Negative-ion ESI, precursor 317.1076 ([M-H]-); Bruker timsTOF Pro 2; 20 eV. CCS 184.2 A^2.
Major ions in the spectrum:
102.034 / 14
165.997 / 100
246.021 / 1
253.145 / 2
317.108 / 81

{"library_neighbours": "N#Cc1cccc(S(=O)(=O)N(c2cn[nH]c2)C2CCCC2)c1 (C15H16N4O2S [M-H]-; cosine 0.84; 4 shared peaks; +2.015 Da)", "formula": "C15H18N4O2S", "smiles": "CC(C)CCN(c1cn[nH]c1)S(=O)(=O)c1cccc(C#N)c1"}
